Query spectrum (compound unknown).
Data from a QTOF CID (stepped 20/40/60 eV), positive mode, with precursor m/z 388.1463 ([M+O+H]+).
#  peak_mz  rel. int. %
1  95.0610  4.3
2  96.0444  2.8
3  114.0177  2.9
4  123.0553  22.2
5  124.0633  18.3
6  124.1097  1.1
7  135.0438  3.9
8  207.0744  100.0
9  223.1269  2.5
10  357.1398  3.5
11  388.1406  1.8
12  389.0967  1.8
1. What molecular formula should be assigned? C17H20F3N3O3
2. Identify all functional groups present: tertiary amine; benzene ring; pyrazole; trifluoromethyl
3. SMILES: Cc1nn(C)c(OCC(F)(F)F)c1CN(C)Cc1ccc2c(c1)OCO2
